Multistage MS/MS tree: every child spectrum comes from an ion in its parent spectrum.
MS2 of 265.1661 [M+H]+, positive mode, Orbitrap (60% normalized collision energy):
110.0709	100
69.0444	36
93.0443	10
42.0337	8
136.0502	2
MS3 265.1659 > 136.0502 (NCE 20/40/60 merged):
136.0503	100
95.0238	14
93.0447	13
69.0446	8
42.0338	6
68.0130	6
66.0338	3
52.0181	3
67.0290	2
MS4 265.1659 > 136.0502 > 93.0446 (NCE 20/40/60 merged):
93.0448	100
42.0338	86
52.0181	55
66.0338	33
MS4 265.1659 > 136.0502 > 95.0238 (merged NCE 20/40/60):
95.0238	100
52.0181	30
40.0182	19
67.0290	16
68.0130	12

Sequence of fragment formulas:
C13H21N4O2+ -(C7H15NO)-> C6H6N3O+ -(CHNO)-> C5H5N2+
C13H21N4O2+ -(C7H15NO)-> C6H6N3O+ -(C2H3N)-> C4H3N2O+
- Which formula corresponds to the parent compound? C13H20N4O2
- Report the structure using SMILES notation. C1COCCC1C(C)NC(=O)Nc1ccnc(C)n1
- Name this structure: 3-(2-methylpyrimidin-4-yl)-1-[1-(oxan-4-yl)ethyl]urea
